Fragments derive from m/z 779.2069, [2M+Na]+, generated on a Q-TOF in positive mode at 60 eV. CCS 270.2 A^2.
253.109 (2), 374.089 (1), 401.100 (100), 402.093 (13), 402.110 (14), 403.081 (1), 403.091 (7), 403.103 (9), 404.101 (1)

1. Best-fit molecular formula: C17H19ClN4O4
2. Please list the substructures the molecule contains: carboxylic acid, amide, benzene ring, morpholine, aryl chloride
3. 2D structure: CCc1c(C(=O)N2CCOC(CC(=O)O)C2)nnn1-c1cccc(Cl)c1
